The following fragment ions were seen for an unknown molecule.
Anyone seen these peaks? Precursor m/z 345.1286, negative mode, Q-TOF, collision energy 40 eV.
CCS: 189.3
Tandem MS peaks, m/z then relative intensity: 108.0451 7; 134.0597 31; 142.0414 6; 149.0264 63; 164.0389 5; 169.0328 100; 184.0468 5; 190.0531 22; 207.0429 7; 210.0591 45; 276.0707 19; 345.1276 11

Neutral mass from [M-H]-: 345.1286 + 1.0073 = 346.1359 Da.
Filtering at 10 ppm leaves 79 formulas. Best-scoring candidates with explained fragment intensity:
C18H20ClFN4 -0.5 ppm, 100%
C15H23FN2O4S -1.1 ppm, 100%
C16H16F2N6O +1.5 ppm, 100%
Although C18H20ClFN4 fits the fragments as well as C16H16F2N6O does, the formula is C16H16F2N6O (+1.5 ppm, RDBE 11).
Fragment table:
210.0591 C8H6F2N5-, loss of C8H9NO
190.0531 C8H5FN5-, loss of C8H10FNO
169.0328 C6H3F2N4-, loss of C10H12N2O
149.0264 C6H2FN4-, loss of C10H13FN2O
134.0597 C8H8NO-, loss of C8H7F2N5
108.0451 C6H6NO-, loss of C10H9F2N5
Verdict: Oc1cccc(N2CCN(c3ccc4nnc(C(F)F)n4n3)CC2)c1 (formula C16H16F2N6O).
